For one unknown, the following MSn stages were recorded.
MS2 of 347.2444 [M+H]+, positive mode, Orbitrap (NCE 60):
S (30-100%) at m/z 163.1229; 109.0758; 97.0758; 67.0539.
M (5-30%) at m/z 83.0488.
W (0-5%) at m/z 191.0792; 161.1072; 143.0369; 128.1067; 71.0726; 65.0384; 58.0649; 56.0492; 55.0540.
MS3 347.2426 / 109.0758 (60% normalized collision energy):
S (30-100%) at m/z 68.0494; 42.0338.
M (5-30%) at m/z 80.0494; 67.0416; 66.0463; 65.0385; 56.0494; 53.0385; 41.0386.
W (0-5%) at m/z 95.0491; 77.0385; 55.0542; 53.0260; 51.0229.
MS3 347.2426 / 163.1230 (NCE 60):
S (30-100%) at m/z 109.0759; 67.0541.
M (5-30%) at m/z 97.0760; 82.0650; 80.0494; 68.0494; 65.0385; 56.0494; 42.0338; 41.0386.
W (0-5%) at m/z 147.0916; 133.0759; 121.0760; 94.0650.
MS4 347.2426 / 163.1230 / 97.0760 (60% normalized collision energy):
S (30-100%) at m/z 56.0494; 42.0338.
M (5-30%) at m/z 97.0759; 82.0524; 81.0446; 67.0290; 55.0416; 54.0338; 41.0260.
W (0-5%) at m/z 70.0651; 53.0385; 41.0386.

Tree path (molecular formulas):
C19H31N4O2+, minus C13H22N2O2 gives C6H9N2+
C19H31N4O2+, minus C9H16N2O2 gives C10H15N2+, minus C5H6 gives C5H9N2+
{"formula": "C19H30N4O2", "smiles": "Cn1cc(CN2CCN(C(=O)C3CCCO3)CC2)c(C2CCCC2)n1"}
